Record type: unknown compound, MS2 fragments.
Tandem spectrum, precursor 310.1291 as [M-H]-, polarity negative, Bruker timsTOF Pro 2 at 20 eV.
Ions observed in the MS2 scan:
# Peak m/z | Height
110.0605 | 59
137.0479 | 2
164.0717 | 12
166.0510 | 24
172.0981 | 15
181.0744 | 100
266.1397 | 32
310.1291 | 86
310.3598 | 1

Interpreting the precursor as [M-H]- gives M = 310.1291 + 1.0073, i.e. 311.1364 Da.
Candidate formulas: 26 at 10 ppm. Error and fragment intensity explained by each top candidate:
C15H21NO6 -1.6 ppm, 100%
C11H17N7O4 +7.0 ppm, 87%
C9H19F2N7OS +7.7 ppm, 86%
C13H18FN5O3 -9.6 ppm, 87%
C16H19F2NO3 +9.9 ppm, 87%
Highest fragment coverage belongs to C15H21NO6, which deviates by -1.6 ppm and has RDBE 6.
Formulas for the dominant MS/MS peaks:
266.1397 C14H20NO4-, loss of carbon dioxide (CO2)
181.0744 C9H11NO3-, loss of C6H9O3
172.0981 C8H14NO3-, loss of C7H6O3
166.0510 C8H8NO3-, loss of C7H12O3
110.0605 C6H8NO-, loss of C9H12O5
Bond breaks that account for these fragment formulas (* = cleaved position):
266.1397 *c1cc(CNC(=O)C(C)OCC2CCCO2)oc1C
181.0744 *OC(C)C(=O)NCc1cc(*)c(C)o1
172.0981 *NC(=O)C(C)OCC1CCCO1
166.0510 *C(=O)NCc1cc(C(*)=O)c(C)o1
Output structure Cc1oc(CNC(=O)C(C)OCC2CCCO2)cc1C(=O)O, formula C15H21NO6.
